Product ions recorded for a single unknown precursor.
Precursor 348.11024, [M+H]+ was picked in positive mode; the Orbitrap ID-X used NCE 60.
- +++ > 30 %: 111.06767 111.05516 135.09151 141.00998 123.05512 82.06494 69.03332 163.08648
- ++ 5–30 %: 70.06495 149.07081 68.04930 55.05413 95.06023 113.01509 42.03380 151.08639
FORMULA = C17H18ClN3O3
SMILES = Cc1ccc(=O)n(CC2CN(C(=O)COc3cccc(Cl)c3)C2)n1
